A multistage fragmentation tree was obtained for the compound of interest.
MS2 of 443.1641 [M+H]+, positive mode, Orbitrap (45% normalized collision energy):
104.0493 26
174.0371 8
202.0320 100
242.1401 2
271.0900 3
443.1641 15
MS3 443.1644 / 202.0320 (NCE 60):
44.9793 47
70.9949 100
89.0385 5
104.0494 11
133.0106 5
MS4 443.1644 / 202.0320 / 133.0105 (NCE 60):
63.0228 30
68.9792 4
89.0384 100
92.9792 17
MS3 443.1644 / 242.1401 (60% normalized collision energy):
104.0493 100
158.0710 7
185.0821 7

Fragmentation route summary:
C24H23N6OS+, minus C13H15N5 gives C11H8NOS+
C24H23N6OS+, minus C11H7NOS gives C13H16N5+
Which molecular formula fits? C24H22N6OS. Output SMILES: Cc1nc(-c2ccccc2)sc1C(=O)N1CCN(c2ccc(-c3ccncc3)nn2)CC1.
